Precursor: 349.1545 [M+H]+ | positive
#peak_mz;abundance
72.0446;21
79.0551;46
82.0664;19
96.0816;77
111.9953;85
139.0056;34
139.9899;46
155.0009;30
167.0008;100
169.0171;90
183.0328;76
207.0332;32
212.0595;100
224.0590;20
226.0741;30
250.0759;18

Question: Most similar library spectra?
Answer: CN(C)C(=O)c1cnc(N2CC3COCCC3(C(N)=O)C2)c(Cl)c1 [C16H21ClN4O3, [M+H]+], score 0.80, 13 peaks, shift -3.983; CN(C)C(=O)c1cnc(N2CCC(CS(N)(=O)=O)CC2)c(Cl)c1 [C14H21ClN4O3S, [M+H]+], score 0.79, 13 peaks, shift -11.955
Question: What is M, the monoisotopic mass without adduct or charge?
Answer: 348.1465
Question: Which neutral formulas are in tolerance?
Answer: C16H21ClN6O (+2.0 ppm), C21H23ClF2 (+4.6 ppm), C14H25FN4OS2 (+5.3 ppm), C11H21ClF4N6 (+5.7 ppm), C21H20F4 (-8.3 ppm); 67 CHNOPSFCl formulas within 10 ppm
Question: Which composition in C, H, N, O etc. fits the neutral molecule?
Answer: C16H21ClN6O
Question: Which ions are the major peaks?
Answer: 212.0595 C9H11ClN3O+, 169.0171 C7H6ClN2O+, 167.0008 C7H4ClN2O+
Question: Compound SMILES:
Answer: CN(C)C(=O)c1cnc(N2CCC(Cn3cncn3)CC2)c(Cl)c1
Question: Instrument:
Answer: Bruker timsTOF Pro 2
Question: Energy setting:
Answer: 60 eV
Question: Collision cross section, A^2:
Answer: 173.8
